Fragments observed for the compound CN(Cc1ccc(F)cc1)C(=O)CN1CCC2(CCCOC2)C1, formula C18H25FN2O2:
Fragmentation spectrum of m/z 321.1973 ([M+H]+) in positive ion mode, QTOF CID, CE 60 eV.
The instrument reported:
big peaks [30-100%]: 111.0813 [C7H11O+]
mid-size peaks [5-30%]: 77.0398; 83.0297; 83.0866 [C6H11+]; 91.0553; 93.0709; 109.0459 [C7H6F+]; 154.1238 [C9H16NO+]
